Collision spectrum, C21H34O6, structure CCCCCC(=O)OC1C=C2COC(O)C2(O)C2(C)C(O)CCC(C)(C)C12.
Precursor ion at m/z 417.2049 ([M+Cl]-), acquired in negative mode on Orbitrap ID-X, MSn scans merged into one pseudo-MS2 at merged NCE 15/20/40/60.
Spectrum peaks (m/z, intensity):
417.2027; 100
115.0764; 91 <C6H11O2->
349.1997; 42 <C20H29O5->
381.2262; 27 <C21H33O6->
123.0448; 16 <C7H7O2->
81.0342; 11 <C5H5O->
237.1487; 9 <C14H21O3->
265.1432; 8 <C15H21O4->
305.2105; 5 <C19H29O3->
204.1150; 2 <C13H16O2->
235.1331; 2 <C14H19O3->
